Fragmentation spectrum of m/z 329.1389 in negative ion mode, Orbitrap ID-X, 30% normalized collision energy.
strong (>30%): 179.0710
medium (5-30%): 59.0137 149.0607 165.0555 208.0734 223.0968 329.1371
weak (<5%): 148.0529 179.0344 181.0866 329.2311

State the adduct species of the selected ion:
[M-H]-
What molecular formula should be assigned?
C19H22O5
NP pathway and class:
Shikimates and Phenylpropanoids; Diarylheptanoids
Record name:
3-(4-hydroxy-3-methoxyphenyl)propyl 3-(4-hydroxyphenyl)propanoate
Structure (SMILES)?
COc1cc(CCCOC(=O)CCc2ccc(O)cc2)ccc1O
